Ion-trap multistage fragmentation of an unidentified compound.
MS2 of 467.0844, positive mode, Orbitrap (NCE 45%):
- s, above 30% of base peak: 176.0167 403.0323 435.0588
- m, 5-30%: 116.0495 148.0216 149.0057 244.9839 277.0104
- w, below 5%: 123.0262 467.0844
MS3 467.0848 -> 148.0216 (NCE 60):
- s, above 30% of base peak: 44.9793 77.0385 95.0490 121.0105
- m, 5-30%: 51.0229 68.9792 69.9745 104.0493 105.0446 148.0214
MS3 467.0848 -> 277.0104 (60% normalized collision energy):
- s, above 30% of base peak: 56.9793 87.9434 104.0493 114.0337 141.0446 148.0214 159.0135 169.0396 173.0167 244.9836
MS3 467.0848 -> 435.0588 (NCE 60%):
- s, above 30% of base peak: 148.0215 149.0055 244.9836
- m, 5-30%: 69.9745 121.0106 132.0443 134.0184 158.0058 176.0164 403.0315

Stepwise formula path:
C22H19N4O4S2+ -(CH4O)-> C21H15N4O3S2+
Which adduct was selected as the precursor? [M+H]+. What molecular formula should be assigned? C22H18N4O4S2. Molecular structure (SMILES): COC(=O)Nc1sc(-c2nc(-c3ccccc3)c(NC(=O)OC)s2)nc1-c1ccccc1.
